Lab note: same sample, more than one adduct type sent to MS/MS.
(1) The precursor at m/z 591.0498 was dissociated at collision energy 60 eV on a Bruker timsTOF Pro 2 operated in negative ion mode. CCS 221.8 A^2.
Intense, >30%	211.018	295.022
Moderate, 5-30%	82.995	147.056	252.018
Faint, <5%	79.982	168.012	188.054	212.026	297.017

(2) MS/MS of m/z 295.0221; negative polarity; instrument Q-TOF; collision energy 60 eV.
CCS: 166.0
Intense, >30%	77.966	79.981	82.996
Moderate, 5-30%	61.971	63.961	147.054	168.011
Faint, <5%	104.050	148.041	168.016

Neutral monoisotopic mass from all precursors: 296.0285 from 591.0498 as [2M-H]-; 296.0294 from 295.0221 as [M-H]-.
{"formula": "C12H12N2O3S2", "fragments": "from the [2M-H]- precursor, 295.022 C12H11N2O3S2-, 211.018 C8H7N2O3S-, 168.012 C7H6NO2S-, 82.995 C4H3S-", "smiles": "Cc1ccc(NC(=O)c2ccsc2)cc1S(N)(=O)=O"}
